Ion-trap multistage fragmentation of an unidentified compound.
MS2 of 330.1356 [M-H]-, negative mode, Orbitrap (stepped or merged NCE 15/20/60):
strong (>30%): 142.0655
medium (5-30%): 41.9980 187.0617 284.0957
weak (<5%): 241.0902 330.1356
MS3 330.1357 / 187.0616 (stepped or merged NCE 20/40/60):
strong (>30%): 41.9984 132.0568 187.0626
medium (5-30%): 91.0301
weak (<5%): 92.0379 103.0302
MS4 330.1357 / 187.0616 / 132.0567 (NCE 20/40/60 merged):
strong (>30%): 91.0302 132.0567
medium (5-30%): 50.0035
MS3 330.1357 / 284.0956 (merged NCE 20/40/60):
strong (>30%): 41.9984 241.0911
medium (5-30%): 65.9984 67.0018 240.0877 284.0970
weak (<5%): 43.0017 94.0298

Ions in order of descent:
C19H16N5O-, minus C10H9N gives C9H7N4O-, minus C2HNO gives C7H6N3-
Deduce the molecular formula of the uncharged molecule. C19H17N5O
What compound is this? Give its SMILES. O=C(NCCc1nnc2ccccn12)Nc1cccc2ccccc12
What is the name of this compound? 1-naphthalen-1-yl-3-[2-([1,2,4]triazolo[4,3-a]pyridin-3-yl)ethyl]urea
